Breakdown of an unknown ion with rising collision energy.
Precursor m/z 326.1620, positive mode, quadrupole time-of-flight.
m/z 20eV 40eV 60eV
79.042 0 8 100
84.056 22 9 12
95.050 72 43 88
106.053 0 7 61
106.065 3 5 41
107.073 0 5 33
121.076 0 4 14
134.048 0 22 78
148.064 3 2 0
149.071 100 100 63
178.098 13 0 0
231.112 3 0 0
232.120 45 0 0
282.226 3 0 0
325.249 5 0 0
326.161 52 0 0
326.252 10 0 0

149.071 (C8H9N2O+) dominates at low energy and 79.042 (C5H5N+) at high energy.
- Ion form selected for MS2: [M+H]+
- Molecular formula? C17H19N5O2
- Structure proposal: c1cc(C(C)NC(=O)Nc2ccnn2Cc2ccc(C)o2)ccn1
- Name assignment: 3-{1-[(5-methylfuran-2-yl)methyl]-1H-pyrazol-5-yl}-1-[1-(pyridin-4-yl)ethyl]urea
